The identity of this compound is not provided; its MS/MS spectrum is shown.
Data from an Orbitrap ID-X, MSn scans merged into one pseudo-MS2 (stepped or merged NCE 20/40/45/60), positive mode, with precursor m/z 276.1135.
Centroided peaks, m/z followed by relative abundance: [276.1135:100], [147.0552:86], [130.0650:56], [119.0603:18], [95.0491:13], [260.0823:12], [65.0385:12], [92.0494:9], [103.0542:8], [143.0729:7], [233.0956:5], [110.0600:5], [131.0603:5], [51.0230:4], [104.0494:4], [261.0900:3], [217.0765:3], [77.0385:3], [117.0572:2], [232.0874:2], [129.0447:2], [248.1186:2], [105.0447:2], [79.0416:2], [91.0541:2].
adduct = [M+H]+
neutral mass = 275.1059
precursor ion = C17H14N3O+
fragments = 147.0552 C8H7N2O+; 130.0650 C9H8N+; 119.0603 C7H7N2+
diagnostic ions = 130.0650 = indolylmethyl (quinolinium); 77.0385 = phenyl
formula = C17H13N3O
rdbe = 13
groups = lactam, benzene ring, pyridine, indole
smiles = Cn1cc(C=C2C(=O)Nc3cccnc32)c2ccccc21
